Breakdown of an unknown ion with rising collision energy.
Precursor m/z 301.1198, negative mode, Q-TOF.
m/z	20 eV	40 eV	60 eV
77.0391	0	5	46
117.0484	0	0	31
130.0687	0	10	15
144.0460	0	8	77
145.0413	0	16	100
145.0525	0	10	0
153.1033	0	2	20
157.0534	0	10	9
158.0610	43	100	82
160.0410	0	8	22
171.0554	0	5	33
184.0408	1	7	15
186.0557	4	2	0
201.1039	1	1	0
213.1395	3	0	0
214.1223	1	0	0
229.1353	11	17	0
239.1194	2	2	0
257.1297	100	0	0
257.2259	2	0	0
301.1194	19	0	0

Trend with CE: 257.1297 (C15H17N2O2-) dominant early, 145.0413 (C8H5N2O-) dominant late.
1. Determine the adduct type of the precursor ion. [M-H]-
2. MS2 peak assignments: 257.1297 C15H17N2O2-; 229.1353 C14H17N2O-; 184.0408 C11H6NO2-; 171.0554 C10H7N2O-; 160.0410 C9H6NO2-; 158.0610 C10H8NO-; 157.0534 C10H7NO-; 153.1033 C8H13N2O-
3. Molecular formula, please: C16H18N2O4
4. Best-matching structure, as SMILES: c1cccc2c1N1C(=O)CCC1(C(=O)O)N(CC(C)C)C2=O
